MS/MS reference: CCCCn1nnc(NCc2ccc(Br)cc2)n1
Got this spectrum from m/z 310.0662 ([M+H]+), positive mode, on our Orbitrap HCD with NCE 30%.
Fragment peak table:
strong (>30%): 98.0460 [C2H4N5+] 154.1086 [C6H12N5+] 168.9648 [C7H6Br+]
medium (5-30%): 254.0037 [C8H9BrN5+] 310.0665 [C12H17BrN5+] 70.0399
weak (<5%): 57.0698 [C4H9+]
